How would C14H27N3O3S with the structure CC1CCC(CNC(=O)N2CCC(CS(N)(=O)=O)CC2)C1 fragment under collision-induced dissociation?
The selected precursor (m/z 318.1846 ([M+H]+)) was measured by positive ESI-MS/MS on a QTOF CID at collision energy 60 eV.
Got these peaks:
- big peaks (over 30%): 98.0967 [C6H12N+]
- mid-size peaks (5 to 30%): 131.0453 96.0803 [C6H10N+] 84.0805 [C5H10N+] 82.0653 [C5H8N+] 81.0705 [C6H9+] 79.0542 [C6H7+] 77.0390 [C6H5+]
- small peaks (up to 5%): 162.0579 [C6H12NO2S+] 130.0416 95.0498 [C6H7O+] 70.0655 [C4H8N+]
CCS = 175.4
